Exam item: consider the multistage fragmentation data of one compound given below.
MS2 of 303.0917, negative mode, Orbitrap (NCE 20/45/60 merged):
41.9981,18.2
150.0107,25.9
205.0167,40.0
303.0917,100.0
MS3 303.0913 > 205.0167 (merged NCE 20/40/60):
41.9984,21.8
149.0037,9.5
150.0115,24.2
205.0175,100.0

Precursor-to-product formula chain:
C16H16ClN2O2- -(C6H10O)-> C10H6ClN2O-
1. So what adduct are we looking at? [M-H]-
2. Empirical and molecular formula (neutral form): C16H17ClN2O2
3. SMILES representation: O=C(c1cc2ccc(Cl)cc2[nH]1)N1CC(C2CCOC2)C1
